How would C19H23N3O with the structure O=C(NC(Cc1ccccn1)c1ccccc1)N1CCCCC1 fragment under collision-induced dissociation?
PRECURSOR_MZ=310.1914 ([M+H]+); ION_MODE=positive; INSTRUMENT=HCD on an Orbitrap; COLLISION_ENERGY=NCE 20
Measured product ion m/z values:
- large [> 30 %]: 86.0963 [C5H12N+]; 182.0964 [C13H12N+]; 225.1023 [C14H13N2O+]
- medium [5–30 %]: 127.0864 [C6H11N2O+]; 171.1491
- small [≤ 5 %]: 101.1072 [C5H13N2+]; 310.1915 [C19H24N3O+]
